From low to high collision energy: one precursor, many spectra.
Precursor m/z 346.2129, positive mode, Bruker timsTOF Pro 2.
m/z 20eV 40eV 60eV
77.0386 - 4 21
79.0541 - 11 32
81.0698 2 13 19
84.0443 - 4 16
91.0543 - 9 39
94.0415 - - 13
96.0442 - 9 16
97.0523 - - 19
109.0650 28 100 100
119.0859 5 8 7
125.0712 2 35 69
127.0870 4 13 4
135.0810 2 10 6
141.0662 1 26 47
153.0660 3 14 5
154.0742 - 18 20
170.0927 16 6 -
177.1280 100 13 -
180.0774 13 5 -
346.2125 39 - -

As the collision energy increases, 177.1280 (C12H17O+) gives way to 109.0650 (C7H9O+) as the dominant ion.
{"adduct": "[M+H]+", "fragments": "180.0774 C8H10N3O2+; 177.1280 C12H17O+; 170.0927 C7H12N3O2+; 154.0742 C7H10N2O2+; 153.0660 C7H9N2O2+; 141.0662 C6H9N2O2+; 135.0810 C9H11O+; 127.0870 C6H11N2O+", "formula": "C19H27N3O3", "name": "6-{[2-(5-ethylfuran-2-yl)azepan-1-yl]methyl}-1,3-dimethyl-1,2,3,4-tetrahydropyrimidine-2,4-dione", "smiles": "CCc1ccc(C2CCCCCN2Cc2cc(=O)n(C)c(=O)n2C)o1"}
